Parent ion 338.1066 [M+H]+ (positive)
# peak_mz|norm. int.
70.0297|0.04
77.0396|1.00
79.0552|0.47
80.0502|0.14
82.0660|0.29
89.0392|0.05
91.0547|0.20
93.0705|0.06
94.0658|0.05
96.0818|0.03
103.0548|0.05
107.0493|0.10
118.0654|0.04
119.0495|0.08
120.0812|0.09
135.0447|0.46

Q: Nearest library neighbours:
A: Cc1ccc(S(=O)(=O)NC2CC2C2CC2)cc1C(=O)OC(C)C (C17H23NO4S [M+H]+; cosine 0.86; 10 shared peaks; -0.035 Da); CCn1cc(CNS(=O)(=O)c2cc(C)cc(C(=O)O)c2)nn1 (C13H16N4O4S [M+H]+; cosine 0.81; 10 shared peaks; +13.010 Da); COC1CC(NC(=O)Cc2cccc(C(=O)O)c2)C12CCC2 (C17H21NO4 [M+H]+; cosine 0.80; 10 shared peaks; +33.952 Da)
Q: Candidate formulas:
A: C13H20FNO6S (-0.6 ppm), C16H19NO5S (+2.8 ppm), C14H16ClF4N3 (+7.2 ppm); 72 CHNOPSFCl formulas within 10 ppm
Q: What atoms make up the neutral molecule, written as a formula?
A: C16H19NO5S
Q: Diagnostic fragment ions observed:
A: 77.0396 = phenyl
Q: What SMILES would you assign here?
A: Cc1ccc(S(=O)(=O)N2CC3C4CCC(O4)C3C2)cc1C(=O)O
Q: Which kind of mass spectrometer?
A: Bruker timsTOF Pro 2
Q: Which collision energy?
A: 60 eV
Q: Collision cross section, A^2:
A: 174.6
